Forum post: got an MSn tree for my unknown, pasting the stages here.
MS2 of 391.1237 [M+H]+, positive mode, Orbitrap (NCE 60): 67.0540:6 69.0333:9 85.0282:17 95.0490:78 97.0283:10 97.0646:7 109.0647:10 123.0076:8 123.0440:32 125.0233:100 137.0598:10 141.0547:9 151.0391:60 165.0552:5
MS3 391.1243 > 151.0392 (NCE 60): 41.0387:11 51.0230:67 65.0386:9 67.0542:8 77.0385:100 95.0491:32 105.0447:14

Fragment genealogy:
C16H23O11+ -(C8H16O8)-> C8H7O3+
MolecularFormula: C16H22O11. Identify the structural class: Organooxygen compounds. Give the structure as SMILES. CC1OC(=O)CC2C(C(=O)O)=COC(OC3OC(CO)C(O)C(O)C3O)C12.
